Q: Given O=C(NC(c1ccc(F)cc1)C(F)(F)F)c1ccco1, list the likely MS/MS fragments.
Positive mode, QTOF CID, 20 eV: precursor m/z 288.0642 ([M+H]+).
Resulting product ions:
above 30% of base peak: 177.0331 | 5-30%: 288.0651	268.0586	95.0133 | below 5%: 192.0267	127.0361
CCS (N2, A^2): 155.4
